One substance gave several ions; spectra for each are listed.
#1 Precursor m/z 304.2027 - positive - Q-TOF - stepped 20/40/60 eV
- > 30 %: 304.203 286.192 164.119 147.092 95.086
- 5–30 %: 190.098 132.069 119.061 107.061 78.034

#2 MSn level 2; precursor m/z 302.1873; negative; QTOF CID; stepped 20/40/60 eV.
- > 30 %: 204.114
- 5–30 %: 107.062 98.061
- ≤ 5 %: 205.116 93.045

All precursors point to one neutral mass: 303.1954 from 304.2027 as [M+H]+; 303.1946 from 302.1873 as [M-H]-.
Q: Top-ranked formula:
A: C17H25N3O2
Q: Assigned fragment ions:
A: from the [M-H]- precursor, 204.114 C11H14N3O-; 107.062 C6H7N2-; 98.061 C5H8NO-
Q: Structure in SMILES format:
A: O=C(CC1(O)CCCCC1)NC1CCN(c2ccccn2)C1
